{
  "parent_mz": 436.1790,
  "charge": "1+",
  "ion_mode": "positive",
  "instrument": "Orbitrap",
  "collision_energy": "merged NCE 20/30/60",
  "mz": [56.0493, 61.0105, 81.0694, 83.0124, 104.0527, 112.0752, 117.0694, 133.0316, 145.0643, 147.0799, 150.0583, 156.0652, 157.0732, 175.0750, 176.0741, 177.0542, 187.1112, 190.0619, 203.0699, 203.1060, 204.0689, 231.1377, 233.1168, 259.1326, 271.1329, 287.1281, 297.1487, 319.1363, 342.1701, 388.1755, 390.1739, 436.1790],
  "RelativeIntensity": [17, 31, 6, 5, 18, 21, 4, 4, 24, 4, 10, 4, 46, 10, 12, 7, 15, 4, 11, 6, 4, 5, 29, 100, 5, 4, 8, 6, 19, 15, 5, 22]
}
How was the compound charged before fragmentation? [M+H]+. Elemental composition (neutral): C22H29NO6S. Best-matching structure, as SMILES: CCCCc1cc(=O)oc2c(C)c(OC(C)C(=O)NC(CCSC)C(=O)O)ccc12. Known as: EiM07-16990.
